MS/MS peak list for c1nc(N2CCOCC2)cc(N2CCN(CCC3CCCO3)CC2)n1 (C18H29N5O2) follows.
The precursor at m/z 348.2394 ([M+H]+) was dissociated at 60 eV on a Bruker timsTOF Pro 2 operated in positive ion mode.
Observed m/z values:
93.045 4
119.061 5
122.072 4
136.084 11
137.072 13
149.084 4
163.098 9
175.098 2
180.114 3
189.114 3
193.109 3
205.109 4
207.125 100
233.140 33
CCS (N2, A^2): 193.3
